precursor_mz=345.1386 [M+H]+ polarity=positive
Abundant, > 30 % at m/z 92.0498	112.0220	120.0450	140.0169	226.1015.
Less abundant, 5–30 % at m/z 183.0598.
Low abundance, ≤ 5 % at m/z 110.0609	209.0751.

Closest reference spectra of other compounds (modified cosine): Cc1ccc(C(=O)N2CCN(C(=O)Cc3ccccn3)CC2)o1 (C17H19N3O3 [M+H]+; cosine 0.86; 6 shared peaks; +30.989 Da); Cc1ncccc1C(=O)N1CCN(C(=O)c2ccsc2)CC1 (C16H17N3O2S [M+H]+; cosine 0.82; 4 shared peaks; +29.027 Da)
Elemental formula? C17H20N4O2S
Which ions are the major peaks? 140.0169 C6H6NOS+, 120.0450 C7H6NO+, 92.0498 C6H6N+
Output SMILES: n1ccccc1CC(=O)N1CCN(C(=O)c2cnc(CC)s2)CC1
MS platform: Bruker timsTOF Pro 2
Energy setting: 40 eV
CCS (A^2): 176.1
